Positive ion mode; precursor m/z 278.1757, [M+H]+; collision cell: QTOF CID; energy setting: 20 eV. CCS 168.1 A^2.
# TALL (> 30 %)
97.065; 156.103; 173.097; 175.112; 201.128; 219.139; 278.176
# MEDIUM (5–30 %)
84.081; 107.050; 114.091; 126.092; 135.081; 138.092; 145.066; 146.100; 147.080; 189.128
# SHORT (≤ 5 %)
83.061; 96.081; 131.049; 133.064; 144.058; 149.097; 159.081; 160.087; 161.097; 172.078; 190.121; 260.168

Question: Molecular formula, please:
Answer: C16H23NO3
Question: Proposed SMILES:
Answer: CCOc1ccc(C2(CNC(C)=O)CCOCC2)cc1
Question: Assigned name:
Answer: N-{[4-(4-ethoxyphenyl)oxan-4-yl]methyl}acetamide
